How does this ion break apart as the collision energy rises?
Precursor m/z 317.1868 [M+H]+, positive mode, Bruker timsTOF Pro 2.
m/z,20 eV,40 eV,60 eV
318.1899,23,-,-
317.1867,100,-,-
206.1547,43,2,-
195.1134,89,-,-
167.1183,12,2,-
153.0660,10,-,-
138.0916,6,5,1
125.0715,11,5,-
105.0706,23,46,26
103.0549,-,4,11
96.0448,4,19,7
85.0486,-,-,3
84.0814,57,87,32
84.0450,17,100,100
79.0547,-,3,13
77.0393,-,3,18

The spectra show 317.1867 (C18H25N2O3+) as the strongest signal at low energy, with 84.0450 (C4H6NO+) taking its place at high energy.
1. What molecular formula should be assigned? C18H24N2O3
2. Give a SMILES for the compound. O=C1CCC(C(=O)N2CCC(OCCc3ccccc3)CC2)N1
